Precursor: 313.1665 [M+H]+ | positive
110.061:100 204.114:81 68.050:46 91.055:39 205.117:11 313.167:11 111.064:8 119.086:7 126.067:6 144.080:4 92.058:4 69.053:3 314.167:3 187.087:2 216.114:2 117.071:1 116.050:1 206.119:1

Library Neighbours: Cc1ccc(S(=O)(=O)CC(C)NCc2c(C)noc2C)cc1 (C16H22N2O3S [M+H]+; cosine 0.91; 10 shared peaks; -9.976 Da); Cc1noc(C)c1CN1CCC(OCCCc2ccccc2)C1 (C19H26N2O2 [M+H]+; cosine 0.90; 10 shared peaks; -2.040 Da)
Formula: C17H20N4O2
Fragments: 204.114 C11H14N3O+; 126.067 C5H8N3O+; 119.086 C9H11+; 110.061 C6H8NO+; 91.055 C7H7+; 68.050 C4H6N+
Rdbe: 10
Smiles: c1(C(CC)c2ccccc2)nnc(NCc2c(C)noc2C)o1
Name: N-[(3,5-dimethyl-1,2-oxazol-4-yl)methyl]-5-(1-phenylpropyl)-1,3,4-oxadiazol-2-amine
Instrument: Bruker timsTOF Pro 2
Collision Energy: stepped 20/40/60 eV
Ccs: 179.4
